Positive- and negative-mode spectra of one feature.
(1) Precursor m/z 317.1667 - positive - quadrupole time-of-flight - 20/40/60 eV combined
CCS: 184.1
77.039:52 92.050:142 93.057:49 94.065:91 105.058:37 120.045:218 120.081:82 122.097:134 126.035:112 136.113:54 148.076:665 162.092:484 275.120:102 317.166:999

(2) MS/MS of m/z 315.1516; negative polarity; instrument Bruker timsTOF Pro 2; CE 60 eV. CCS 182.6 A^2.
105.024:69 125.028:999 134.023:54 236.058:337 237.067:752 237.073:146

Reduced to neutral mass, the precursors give 316.1594 from 317.1667 as [M+H]+, 316.1589 from 315.1516 as [M-H]-.
formula: C18H21FN2O2
fragments: from the [M+H]+ precursor, 275.120 C15H16FN2O2+; 126.035 C6H5FNO+; 122.097 C8H12N+; 120.045 C7H6NO+; 92.050 C6H6N+
smiles: CCCN(CC)c1ccc(C(=O)Nc2ccc(O)cc2F)cc1
name: 4-[ethyl(propyl)amino]-N-(2-fluoro-4-hydroxyphenyl)benzamide
